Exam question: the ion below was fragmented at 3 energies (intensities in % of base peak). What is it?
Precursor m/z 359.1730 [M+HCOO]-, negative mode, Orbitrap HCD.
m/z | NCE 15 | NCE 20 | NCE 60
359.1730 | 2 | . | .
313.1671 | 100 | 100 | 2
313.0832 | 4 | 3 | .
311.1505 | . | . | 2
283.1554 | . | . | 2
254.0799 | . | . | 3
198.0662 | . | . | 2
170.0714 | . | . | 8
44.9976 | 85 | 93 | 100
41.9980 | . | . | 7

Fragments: 313.1671 C17H21N4O2-
Formula: C17H22N4O2
Smiles: CCC(C)C(CO)NC(=O)c1cccc(Nc2ncccn2)c1
